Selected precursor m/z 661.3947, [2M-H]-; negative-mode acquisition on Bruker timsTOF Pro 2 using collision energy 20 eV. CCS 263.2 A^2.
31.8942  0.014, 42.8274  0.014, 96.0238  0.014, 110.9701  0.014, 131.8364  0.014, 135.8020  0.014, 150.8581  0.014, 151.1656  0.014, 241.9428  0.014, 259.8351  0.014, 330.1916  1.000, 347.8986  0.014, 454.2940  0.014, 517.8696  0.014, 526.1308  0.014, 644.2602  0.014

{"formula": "C17H25N5O2", "fragments": "330.1916 C17H24N5O2-", "smiles": "CC(C)C1CCC(C(=O)NCCc2nnc3c(=O)[nH]ccn23)CC1"}
